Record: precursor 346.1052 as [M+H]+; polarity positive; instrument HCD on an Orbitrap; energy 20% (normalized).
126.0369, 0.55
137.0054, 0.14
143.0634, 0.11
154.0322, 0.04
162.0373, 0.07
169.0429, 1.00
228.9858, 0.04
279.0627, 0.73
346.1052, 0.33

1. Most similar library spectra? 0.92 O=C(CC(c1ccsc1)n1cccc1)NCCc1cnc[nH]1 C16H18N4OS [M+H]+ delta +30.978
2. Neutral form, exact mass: 345.0970
3. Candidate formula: C17H19N3OS2
4. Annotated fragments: 279.0627 C13H15N2OS2+; 169.0429 C7H9N2OS+; 143.0634 C6H11N2S+; 137.0054 C7H5OS+; 126.0369 C6H8NS+
5. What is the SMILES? Cc1csc(CCNC(=O)CC(c2ccsc2)n2cccc2)n1
6. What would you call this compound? EiM08-39271
